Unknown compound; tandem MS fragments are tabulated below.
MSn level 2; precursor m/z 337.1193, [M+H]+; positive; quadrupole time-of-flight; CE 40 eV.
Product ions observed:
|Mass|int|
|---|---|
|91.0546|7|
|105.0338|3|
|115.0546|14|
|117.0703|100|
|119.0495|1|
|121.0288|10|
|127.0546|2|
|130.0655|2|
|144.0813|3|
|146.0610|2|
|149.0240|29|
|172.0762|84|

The [M+H]+ assignment implies a neutral mass of 337.1193 - 1.0073 = 336.1120 Da.
Note: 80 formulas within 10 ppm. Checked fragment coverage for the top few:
C16H17FN2O5 -0.4 ppm, 99%
C9H17FN8O3S -2.4 ppm, 99%
C10H18FN6O4P +2.7 ppm, 99%
C19H16N2O4 +3.0 ppm, 99%
C9H14F2N8O4 +4.2 ppm, 99%
Result: C19H16N2O4 (+3.0 ppm, RDBE 13). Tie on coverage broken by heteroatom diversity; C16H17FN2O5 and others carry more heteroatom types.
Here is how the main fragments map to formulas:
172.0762 C11H10NO+, loss of C8H7NO3
149.0240 C8H5O3+, loss of C11H12N2O
121.0288 C7H5O2+, loss of C12H12N2O2
105.0338 C7H5O+, loss of C12H12N2O3; benzoyl
91.0546 C7H7+, loss of C12H10N2O4
Identified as CC(NC(=O)c1cccc(C(=O)O)c1)c1ncc(-c2ccccc2)o1 (molecular formula C19H16N2O4).
